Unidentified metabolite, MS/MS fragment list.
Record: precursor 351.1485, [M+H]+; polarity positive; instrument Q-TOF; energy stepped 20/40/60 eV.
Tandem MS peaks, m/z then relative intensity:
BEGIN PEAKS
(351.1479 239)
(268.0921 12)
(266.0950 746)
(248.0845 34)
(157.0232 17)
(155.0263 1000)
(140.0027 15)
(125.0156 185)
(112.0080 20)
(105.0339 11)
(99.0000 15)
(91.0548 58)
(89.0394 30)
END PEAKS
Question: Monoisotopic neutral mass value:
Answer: 350.1397
Question: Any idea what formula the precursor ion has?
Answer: C18H24ClN2O3+
Question: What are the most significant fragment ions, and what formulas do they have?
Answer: 266.0950 C14H17ClNO2+; 248.0845 C14H15ClNO+; 155.0263 C8H8ClO+; 125.0156 C7H6Cl+; 91.0548 C7H7+
Question: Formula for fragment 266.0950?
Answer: C14H17ClNO2+
Question: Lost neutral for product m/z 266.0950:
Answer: C4H7NO
Question: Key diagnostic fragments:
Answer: 125.0156 = chlorobenzyl, 91.0548 = benzyl/tropylium
Question: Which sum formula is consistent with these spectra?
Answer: C18H23ClN2O3
Question: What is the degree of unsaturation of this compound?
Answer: 8
Question: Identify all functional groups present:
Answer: amide; methoxy; tertiary amine; benzene ring; pyrrolidine; aryl chloride
Question: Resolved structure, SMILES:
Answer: COc1ccc(Cl)c(CN2C(C(=O)NC3CC3)CC3OCCC32)c1
